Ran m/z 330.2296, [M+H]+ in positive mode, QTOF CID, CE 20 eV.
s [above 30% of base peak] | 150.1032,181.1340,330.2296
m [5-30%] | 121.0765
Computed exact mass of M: 329.2216. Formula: C18H27N5O. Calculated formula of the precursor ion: C18H28N5O+. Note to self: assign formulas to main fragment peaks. 181.1340 C10H17N2O+; 150.1032 C8H12N3+; 121.0765 C7H9N2+. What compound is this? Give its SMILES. CCn1nccc1C1OCCCC1CNC(C)c1nccnc1C. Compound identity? {[(2R,3S)-2-(1-ethyl-1H-pyrazol-5-yl)oxan-3-yl]methyl}[1-(3-methylpyrazin-2-yl)ethyl]amine.
